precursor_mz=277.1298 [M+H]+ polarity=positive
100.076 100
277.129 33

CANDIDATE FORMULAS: C13H16N4O3 (+1.0 ppm), C10H17FN4O4 (-3.1 ppm), C12H21ClN2O3 (-5.6 ppm), C12H20O7 (+5.9 ppm), C11H15F3N4O (+9.9 ppm); 17 CHNOPSFCl formulas within 10 ppm
FORMULA: C13H16N4O3
SMILES: O=C(CN1CCOCC1)Nc1ccc2[nH]c(=O)[nH]c2c1
INSTRUMENT: Bruker timsTOF Pro 2
COLLISION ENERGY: 20 eV
CCS: 170.6
